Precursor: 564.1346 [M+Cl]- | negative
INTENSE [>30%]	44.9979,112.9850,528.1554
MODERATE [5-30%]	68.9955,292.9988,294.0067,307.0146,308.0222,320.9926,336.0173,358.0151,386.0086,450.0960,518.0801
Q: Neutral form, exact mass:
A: 529.1647
Q: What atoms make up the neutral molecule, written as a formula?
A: C26H29Cl2N5O3
Q: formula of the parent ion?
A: C26H29Cl3N5O3-
Q: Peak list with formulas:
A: 528.1554 C26H28Cl2N5O3-; 358.0151 C17H10Cl2N3O2-; 336.0173 C17H7ClN3O3-
Q: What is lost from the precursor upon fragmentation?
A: ClH (hydrogen chloride) to 528.1554
Q: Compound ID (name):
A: Bosutinib
Q: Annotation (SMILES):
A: N1(C)CCN(CCCOc2cc3ncc(C#N)c(Nc4cc(OC)c(Cl)cc4Cl)c3cc2OC)CC1
Q: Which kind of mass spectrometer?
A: Orbitrap ID-X, MSn scans merged into one pseudo-MS2
Q: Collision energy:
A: merged NCE 15/20/40/60
